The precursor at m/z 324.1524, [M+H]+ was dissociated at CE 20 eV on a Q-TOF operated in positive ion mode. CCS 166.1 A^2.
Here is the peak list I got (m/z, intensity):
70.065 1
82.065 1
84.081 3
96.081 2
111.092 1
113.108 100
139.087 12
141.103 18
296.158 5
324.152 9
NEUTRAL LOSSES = CO (carbon monoxide) to 296.158
FORMULA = C16H19F2N3O2
SMILES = C1(N2CCN(C(=O)NCCc3cccc(F)c3F)CC2=O)CC1
